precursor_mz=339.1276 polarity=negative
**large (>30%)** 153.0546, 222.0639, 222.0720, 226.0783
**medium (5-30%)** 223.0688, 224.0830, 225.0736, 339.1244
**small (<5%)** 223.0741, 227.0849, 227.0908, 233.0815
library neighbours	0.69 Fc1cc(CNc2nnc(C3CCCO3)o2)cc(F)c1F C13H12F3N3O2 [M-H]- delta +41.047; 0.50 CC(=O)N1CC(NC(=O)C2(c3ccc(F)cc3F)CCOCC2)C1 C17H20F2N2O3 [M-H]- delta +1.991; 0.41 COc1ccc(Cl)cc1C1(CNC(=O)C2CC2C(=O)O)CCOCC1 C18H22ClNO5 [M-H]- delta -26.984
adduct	[M-H]-
candidate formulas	C10H22ClFN8S (-3.5 ppm), C18H17FN4O2 (+3.9 ppm), C13H17F5N4O (+7.7 ppm), C14H26Cl2N2O3 (+8.3 ppm); 58 CHNOPSFCl formulas within 10 ppm
formula	C18H17FN4O2
precursor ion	C18H16FN4O2-
smiles	C1CCC(c2nnc(NCc3ccc(-c4ccncc4)cc3F)o2)O1
name	N-{[2-fluoro-4-(pyridin-4-yl)phenyl]methyl}-5-(oxolan-2-yl)-1,3,4-oxadiazol-2-amine
instrument	Bruker timsTOF Pro 2
collision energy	20 eV
ccs	191.4
